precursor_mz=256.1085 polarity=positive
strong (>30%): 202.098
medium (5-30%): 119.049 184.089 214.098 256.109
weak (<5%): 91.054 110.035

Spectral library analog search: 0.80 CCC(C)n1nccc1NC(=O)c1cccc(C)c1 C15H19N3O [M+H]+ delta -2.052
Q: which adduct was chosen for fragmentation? [M+H-NH3]+
What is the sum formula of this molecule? C14H16N4O2
Ion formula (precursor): C14H14N3O2+
List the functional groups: amide; benzene ring; pyrazole
Which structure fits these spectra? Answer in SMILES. Cc1ccc(C(=O)Nc2ccn(CCC(N)=O)n2)cc1
Instrument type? Bruker timsTOF Pro 2
Which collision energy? 20 eV
CCS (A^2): 158.4
